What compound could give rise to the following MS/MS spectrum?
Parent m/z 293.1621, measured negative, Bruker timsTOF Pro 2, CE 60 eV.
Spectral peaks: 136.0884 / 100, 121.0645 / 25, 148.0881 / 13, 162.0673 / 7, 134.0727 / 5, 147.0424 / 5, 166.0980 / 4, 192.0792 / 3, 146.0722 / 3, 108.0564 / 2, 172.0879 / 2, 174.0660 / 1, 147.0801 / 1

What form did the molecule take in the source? [M-H]-
Monoisotopic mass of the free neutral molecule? 294.1692
Fragment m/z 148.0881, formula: C8H10N3-
Precursor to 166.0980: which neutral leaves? C6H9NO2
Which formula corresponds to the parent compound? C14H22N4O3
What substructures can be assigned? amide; secondary amine; morpholine; pyrazole
Structure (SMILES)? O=C(CC1COCCN1)Nc1cc(C2CCOCC2)[nH]n1
